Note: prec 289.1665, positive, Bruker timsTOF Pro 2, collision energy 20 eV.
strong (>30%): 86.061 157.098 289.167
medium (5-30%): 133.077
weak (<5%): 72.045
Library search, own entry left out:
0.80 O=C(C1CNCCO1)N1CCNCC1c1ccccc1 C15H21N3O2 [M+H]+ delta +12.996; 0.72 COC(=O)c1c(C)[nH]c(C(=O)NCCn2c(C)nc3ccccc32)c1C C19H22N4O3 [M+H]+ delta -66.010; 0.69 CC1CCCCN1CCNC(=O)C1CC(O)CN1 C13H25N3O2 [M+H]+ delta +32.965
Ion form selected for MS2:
[M+H]+
Which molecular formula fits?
C15H20N4O2
Give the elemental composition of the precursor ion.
C15H21N4O2+
Peak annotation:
157.098 C7H13N2O2+; 133.077 C8H9N2+; 86.061 C4H8NO+; 72.045 C3H6NO+
Give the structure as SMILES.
Cc1nc2ccccc2n1CCNC(=O)C1CC(O)CN1
